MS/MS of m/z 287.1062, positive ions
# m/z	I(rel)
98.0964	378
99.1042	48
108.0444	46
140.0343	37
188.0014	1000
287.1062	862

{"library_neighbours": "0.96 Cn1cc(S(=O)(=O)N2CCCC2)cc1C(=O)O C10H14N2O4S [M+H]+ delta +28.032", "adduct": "[M+H]+", "formula": "C12H18N2O4S", "rdbe": "5", "smiles": "CC1CCCN(S(=O)(=O)c2cc(C(=O)O)n(C)c2)C1", "name": "1-METHYL-4-[(3-METHYLPIPERIDIN-1-YL)SULFONYL]-1H-PYRROLE-2-CARBOXYLIC ACID", "instrument": "Orbitrap ID-X", "collision_energy": "NCE 20"}
